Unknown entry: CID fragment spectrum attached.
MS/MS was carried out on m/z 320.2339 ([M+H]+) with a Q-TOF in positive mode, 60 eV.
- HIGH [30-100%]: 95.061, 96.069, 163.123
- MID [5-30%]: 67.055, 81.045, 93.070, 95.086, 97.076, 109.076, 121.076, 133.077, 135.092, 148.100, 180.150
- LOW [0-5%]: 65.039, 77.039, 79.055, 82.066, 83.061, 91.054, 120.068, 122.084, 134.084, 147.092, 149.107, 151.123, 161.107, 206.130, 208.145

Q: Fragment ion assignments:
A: 163.123 C10H15N2+, 109.076 C6H9N2+, 96.069 C5H8N2+, 95.086 C7H11+, 95.061 C5H7N2+
Q: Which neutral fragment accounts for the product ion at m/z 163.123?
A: C8H15NO2
Q: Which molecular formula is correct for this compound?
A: C18H29N3O2
Q: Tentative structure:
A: Cn1ccnc1CC1CCN(C(=O)C(O)C2CCCCC2)CC1
Q: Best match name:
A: 2-cyclohexyl-2-hydroxy-1-{4-[(1-methyl-1H-imidazol-2-yl)methyl]piperidin-1-yl}ethan-1-one
